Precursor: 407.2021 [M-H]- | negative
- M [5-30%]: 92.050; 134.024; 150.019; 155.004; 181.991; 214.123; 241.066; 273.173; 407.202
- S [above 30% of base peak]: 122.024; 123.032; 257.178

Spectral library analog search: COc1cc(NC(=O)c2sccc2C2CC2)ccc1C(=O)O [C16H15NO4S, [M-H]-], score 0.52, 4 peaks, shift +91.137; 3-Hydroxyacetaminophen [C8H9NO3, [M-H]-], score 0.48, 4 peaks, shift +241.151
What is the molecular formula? C21H32N2O4S
Elemental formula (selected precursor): C21H31N2O4S-
For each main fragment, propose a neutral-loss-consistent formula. 257.178 C17H23NO-, 214.123 C14H16NO-, 92.050 C6H6N-
Ring/double-bond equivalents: 7
Key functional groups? amide, sulfonamide, benzene ring, morpholine
Suggested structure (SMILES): CCCCC1CCC(C(=O)Nc2ccc(S(=O)(=O)N3CCOCC3)cc2)CC1
Which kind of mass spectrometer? Orbitrap ID-X
Energy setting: NCE 60%
